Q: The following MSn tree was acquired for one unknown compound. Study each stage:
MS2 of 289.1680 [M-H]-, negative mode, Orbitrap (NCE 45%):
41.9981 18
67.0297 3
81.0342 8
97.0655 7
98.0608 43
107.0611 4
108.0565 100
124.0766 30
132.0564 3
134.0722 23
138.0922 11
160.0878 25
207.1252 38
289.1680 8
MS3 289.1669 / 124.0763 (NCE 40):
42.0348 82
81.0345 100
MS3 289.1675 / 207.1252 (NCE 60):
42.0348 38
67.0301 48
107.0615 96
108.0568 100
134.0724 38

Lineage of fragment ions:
C15H21N4O2-, minus C8H11N3O gives C7H10NO-
C15H21N4O2-, minus C5H6O gives C10H15N4O-
Q: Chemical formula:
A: C15H22N4O2
Q: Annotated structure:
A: Cc1nccc(NC2COCCC2NC(=O)C2CC2C)n1
Q: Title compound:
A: 2-methyl-N-[(3S,4S)-3-[(2-methylpyrimidin-4-yl)amino]oxan-4-yl]cyclopropane-1-carboxamide
